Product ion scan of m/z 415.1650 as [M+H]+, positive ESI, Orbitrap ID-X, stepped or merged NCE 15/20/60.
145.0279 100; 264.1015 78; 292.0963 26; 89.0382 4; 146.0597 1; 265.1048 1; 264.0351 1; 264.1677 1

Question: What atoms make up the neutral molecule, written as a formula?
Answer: C25H22N2O4
Question: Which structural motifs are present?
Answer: amide, methoxy, benzene ring, furan
Question: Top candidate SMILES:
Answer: c1cccc(CC(NC(=O)c2cc3ccccc3o2)C(=O)Nc2cccc(OC)c2)c1
Question: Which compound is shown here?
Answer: EiM08-08779
